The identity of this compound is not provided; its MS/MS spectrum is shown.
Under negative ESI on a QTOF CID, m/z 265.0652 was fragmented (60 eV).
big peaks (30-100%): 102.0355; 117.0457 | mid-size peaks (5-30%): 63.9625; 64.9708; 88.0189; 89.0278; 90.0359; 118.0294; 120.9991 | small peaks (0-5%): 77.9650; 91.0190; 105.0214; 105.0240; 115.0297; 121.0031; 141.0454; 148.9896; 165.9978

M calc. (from [M-H]-): 265.0652 + 1.0073 = 266.0725 Da
Formula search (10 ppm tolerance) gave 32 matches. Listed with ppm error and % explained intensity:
C12H14N2O3S -0.1 ppm, 99%
C12H12ClFN4 -3.7 ppm, 84%
C7H9F3N6O2 -5.4 ppm, 84%
C10H11FN6S -9.5 ppm, 83%
Annotation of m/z 64.9708 as HO2S- requires C12H14N2O3S; C12H12ClFN4 cannot supply it.
Given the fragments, C12H14N2O3S is the most plausible formula (-0.1 ppm; RDBE 7).
Product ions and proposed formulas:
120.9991 C6H3NS-, loss of C6H10NO3
102.0355 C7H4N-, loss of C5H9NO3S
77.9650 NO2S-, loss of C12H13NO
64.9708 HO2S-, loss of C12H12N2O
63.9625 O2S-, loss of C12H13N2O
Structural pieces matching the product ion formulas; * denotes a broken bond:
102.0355 *c1cccc(C#N)c1
77.9650 *NS(*)(=O)=O
Conclusion: 3-cyano-N-[(oxolan-3-yl)methyl]benzene-1-sulfonamide, C12H14N2O3S, S(=O)(=O)(NCC1CCOC1)c1cccc(C#N)c1.
Note: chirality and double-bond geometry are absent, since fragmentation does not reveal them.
